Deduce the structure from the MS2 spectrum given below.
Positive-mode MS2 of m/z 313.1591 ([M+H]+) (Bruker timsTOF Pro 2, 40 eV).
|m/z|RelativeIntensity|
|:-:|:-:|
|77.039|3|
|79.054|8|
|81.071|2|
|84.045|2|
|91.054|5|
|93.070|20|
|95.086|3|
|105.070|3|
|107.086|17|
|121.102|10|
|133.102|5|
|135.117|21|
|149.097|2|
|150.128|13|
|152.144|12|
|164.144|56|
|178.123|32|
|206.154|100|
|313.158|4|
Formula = C15H24N2O3S
Smiles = CC12CN(C(=O)C3CN(S(C)(=O)=O)C3)CC1C1CCC2C1
